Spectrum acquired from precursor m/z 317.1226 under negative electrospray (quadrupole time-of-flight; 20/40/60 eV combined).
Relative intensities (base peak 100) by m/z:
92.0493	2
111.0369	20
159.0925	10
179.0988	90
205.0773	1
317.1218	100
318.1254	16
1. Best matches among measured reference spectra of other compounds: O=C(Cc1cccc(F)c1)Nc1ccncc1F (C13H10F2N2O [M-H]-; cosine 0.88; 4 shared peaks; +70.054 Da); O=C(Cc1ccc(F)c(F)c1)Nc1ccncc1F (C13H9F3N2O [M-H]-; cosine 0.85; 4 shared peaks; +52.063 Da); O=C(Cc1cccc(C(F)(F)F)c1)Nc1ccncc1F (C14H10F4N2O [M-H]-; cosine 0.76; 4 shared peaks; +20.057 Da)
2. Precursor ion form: [M-H]-
3. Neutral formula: C16H16F2N4O
4. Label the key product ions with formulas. 179.0988 C10H12FN2-; 159.0925 C10H11N2-; 111.0369 C5H4FN2-
5. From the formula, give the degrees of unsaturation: 10
6. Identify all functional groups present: aniline nitrogen, urea, benzene ring, pyridine, piperazine, aryl fluoride
7. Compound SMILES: O=C(Nc1ccncc1F)N1CCN(c2ccccc2F)CC1
